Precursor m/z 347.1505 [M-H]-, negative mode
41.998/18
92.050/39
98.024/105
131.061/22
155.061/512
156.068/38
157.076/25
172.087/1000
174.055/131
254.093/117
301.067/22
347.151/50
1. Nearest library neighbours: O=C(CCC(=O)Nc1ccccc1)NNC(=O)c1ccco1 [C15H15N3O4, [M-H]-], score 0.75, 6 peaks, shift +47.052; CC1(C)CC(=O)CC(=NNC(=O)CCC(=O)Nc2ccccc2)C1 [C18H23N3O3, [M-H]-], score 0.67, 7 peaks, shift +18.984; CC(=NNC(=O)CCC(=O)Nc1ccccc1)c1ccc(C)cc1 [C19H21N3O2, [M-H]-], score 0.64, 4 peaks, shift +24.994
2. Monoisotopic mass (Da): 348.1586
3. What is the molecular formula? C20H20N4O2
4. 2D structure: C(=NNC(=O)CCC(=O)Nc1ccccc1)c1c(C)[nH]c2ccccc12
5. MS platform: Orbitrap ID-X
6. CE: 30% (normalized)
